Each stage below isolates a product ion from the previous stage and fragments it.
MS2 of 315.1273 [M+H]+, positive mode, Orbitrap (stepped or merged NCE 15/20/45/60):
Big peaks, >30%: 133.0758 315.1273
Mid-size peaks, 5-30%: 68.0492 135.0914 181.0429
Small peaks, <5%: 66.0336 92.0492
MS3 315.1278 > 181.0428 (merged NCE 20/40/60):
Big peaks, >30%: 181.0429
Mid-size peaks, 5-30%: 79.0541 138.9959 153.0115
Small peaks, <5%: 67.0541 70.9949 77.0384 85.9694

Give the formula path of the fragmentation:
C16H19N4OS+ -(C8H10N2)-> C8H9N2OS+
formula	C16H18N4OS
smiles	Cc1cc(C(=O)Nc2nc3c(s2)CCCC3)nc(C2CC2)n1
